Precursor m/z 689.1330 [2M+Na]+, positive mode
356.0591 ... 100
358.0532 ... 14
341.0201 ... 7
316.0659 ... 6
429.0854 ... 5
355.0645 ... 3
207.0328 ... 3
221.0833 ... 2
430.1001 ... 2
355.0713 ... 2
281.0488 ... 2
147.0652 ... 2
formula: C13H19NO5S2
groups: carboxylic acid, amide, sulfone, thiophene
smiles: OC(=O)C(CNC(=O)c1ccc(S(C)(=O)=O)s1)CC(C)C
instrument: Bruker timsTOF Pro 2
collision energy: 40 eV
ccs: 239.7
